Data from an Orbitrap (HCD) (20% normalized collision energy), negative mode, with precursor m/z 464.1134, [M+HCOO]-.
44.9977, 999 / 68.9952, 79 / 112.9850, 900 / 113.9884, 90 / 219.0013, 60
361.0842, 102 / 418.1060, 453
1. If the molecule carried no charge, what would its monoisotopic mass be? 419.1149
2. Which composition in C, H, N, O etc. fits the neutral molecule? C22H18ClN5O2
3. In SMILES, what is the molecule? CNC(=O)c1ccc(-c2cnc3cnc(C(=O)N(C)c4ccc(Cl)cc4)cn23)cc1
